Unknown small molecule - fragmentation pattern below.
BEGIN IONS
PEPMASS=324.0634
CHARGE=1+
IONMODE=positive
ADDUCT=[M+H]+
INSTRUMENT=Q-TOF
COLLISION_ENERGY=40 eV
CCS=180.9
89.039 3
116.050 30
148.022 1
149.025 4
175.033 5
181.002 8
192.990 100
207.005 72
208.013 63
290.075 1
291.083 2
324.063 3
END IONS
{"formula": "C17H13N3S2", "smiles": "N#Cc1ccc(CSc2ncnc3sc4c(c23)CCC4)cc1"}
